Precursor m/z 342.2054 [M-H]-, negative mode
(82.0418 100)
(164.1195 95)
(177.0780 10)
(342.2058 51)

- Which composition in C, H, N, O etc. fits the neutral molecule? C17H25N7O
- Proposed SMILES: Cc1nc2n(n1)CCCC2NC(=O)Nc1ccnn1C1CCCCC1
- Instrument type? Bruker timsTOF Pro 2
- Collision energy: 20/40/60 eV combined
- Collision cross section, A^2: 192.6
